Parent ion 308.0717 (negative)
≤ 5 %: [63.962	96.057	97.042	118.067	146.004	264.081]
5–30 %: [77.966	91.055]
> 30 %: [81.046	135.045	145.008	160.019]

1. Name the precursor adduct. [M-H]-
2. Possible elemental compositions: C13H15N3O4S (+2.1 ppm), C16H12ClN5 (+2.8 ppm), C9H19F3NO3PS (+4.7 ppm); 56 CHNOPSFCl formulas within 10 ppm
3. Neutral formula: C13H15N3O4S
4. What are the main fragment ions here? 145.008 C4H5N2O2S-, 135.045 C8H7O2-, 91.055 C7H7-, 81.046 C4H5N2-, 77.966 NO2S-
5. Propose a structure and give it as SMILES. Cn1nccc1S(=O)(=O)NCCc1cccc(C(=O)O)c1
6. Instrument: Bruker timsTOF Pro 2
7. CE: 40 eV
8. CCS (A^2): 164.4
